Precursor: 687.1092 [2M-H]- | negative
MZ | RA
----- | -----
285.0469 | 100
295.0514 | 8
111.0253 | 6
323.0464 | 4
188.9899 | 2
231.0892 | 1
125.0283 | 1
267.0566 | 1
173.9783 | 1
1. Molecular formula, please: C12H13FN4O5S
2. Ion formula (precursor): C24H25F2N8O10S2-
3. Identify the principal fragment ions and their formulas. 111.0253 C6H4FO-
4. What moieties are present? carboxylic acid; sulfonamide; benzene ring; aryl fluoride
5. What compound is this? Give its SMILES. Cn1nncc1CNS(=O)(=O)c1ccc(OCC(=O)O)c(F)c1
6. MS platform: Bruker timsTOF Pro 2
7. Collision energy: 60 eV
8. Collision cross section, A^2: 232.1
